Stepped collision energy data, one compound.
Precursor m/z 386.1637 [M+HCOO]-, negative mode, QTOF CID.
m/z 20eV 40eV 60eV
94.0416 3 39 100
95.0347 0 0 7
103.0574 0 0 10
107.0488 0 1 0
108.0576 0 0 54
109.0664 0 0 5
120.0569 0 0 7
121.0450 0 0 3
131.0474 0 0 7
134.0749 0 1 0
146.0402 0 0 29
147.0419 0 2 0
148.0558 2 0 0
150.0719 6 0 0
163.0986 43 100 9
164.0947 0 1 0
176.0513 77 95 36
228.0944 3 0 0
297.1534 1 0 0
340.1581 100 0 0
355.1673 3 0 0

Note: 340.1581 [C18H19FN5O-] is the top peak at low CE, replaced by 94.0416 [C4H4N3-] once the energy is high.
- Which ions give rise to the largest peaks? 340.1581 C18H19FN5O-, 176.0513 C10H7FNO-, 163.0986 C8H11N4-, 146.0402 C9H5FN-, 94.0416 C4H4N3-
- Identify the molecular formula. C18H20FN5O
- Connectivity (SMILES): O=C(NC1CC1c1ccc(F)cc1)N1CCN(c2cnccn2)CC1
